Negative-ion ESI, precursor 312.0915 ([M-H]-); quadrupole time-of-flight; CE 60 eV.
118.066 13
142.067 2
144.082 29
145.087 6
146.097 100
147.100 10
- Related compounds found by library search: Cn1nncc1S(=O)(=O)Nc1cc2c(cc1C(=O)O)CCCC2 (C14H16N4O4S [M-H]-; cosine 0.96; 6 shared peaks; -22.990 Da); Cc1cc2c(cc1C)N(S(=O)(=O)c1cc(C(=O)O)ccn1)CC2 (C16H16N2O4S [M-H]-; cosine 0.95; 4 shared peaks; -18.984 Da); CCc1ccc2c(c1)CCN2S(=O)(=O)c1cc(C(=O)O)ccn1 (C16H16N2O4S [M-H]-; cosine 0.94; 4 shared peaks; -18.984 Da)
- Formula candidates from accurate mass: C14H19NO5S (+1.2 ppm), C7H14ClF2N9O (+3.1 ppm), C12H16FN5O2S (-6.7 ppm); 46 CHNOPSFCl formulas within 10 ppm
- What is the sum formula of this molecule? C14H19NO5S
- Looking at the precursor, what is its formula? C14H18NO5S-
- Major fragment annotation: 146.097 C10H12N-, 144.082 C10H10N-, 118.066 C8H8N-
- Top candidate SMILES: O=S(=O)(CCOC)Nc1cc2c(cc1C(=O)O)CCCC2
